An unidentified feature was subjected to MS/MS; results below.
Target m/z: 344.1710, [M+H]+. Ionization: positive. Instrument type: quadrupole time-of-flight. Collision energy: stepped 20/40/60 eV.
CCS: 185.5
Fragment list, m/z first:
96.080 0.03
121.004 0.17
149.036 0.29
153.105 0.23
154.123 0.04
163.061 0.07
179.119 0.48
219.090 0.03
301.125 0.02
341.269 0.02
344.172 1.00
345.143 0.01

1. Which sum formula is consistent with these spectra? C17H21N5O3
2. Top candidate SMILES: COCCN1C(=O)NC2CN(c3cc(=O)n4ccccc4n3)CCC21
